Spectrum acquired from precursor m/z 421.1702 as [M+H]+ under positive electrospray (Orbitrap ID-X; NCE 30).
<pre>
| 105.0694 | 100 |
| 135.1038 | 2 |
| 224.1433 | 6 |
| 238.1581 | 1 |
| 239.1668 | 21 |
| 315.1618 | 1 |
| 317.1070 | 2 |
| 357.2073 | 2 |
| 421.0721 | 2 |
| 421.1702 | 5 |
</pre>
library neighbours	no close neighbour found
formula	C23H24N4O2S
smiles	Cc1ccccc1CN(c1ccc(C(C)C)cc1)S(=O)(=O)c1cccn2cnnc12
